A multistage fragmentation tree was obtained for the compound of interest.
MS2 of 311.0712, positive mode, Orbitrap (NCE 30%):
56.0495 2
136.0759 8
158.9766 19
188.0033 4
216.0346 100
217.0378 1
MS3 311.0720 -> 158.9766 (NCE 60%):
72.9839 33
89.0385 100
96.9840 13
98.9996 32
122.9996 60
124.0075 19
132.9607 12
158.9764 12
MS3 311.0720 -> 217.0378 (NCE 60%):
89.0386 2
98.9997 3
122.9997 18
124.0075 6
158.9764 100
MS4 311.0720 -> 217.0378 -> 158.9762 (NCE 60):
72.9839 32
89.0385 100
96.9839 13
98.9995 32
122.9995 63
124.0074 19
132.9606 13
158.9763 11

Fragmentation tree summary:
C15H17Cl2N2O+ -(C8H12N2O)-> C7H5Cl2+
Precursor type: [M+H]+. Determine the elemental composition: C15H16Cl2N2O. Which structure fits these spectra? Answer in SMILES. Clc1cccc(CNCCCOc2ccccn2)c1Cl. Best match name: N-(2,3-dichlorobenzyl)-3-(pyridin-2-yloxy)propan-1-amine.
